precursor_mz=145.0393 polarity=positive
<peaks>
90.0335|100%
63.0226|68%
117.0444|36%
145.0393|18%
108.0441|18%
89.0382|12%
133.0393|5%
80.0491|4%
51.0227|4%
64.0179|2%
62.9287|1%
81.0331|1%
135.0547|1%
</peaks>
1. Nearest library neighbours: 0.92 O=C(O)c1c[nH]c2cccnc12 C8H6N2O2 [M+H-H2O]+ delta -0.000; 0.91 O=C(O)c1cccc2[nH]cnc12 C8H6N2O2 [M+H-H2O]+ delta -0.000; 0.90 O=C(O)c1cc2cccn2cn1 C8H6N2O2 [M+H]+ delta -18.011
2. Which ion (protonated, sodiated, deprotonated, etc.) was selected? [M+H-H2O]+
3. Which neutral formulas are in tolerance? C8H6N2O2 (-2.1 ppm)
4. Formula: C8H6N2O2
5. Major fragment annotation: 133.0393 C7H5N2O+, 117.0444 C7H5N2+
6. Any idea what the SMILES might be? O=C(O)c1ccc2cccnn12
7. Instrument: Orbitrap ID-X
8. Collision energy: NCE 45%
